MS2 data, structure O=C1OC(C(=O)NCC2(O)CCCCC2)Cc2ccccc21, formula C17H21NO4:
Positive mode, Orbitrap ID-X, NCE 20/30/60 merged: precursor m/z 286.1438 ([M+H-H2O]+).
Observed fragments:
55.054; 137 [C4H7+] | 67.054; 431 [C5H7+] | 91.054; 176 [C7H7+] | 93.070; 80 [C7H9+] | 95.085; 1000 [C7H11+] | 103.054; 60 [C8H7+] | 109.064; 53 [C7H9O+] | 112.112; 28 [C7H14N+] | 119.049; 627 [C8H7O+] | 131.049; 155 [C9H7O+] | 133.028; 31 [C8H5O2+] | 147.044; 775 [C9H7O2+] | 174.055; 39 [C10H8NO2+] | 175.039; 39 [C10H7O3+] | 192.066; 518 [C10H10NO3+] | 204.066; 223 [C11H10NO3+] | 286.144; 553 [C17H20NO3+]
